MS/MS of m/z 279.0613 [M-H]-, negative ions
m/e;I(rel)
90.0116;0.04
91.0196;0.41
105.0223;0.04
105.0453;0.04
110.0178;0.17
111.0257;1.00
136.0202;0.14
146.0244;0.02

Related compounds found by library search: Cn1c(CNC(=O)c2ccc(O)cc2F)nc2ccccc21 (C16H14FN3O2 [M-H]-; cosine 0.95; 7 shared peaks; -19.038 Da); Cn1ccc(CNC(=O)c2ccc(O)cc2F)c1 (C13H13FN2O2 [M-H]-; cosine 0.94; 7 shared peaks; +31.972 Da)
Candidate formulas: C13H13FN2O2S (+1.4 ppm), C10H14F2N2O3S (-2.7 ppm), C8H16N4O3S2 (+7.8 ppm), C6H13F4N4O2P (-9.5 ppm); 43 CHNOPSFCl formulas within 10 ppm
Neutral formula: C13H13FN2O2S
Which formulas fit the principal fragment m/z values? 136.0202 C7H3FNO-, 111.0257 C6H4FO-, 110.0178 C6H3FO-, 105.0223 C6H3NO-, 90.0116 C6H2O-
Putative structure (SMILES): Cc1nc(CNC(=O)c2ccc(O)cc2F)c(C)s1
Give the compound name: N-[(2,5-dimethyl-1,3-thiazol-4-yl)methyl]-2-fluoro-4-hydroxybenzamide
Instrument: Bruker timsTOF Pro 2
CE: 60 eV
CCS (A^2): 169.0
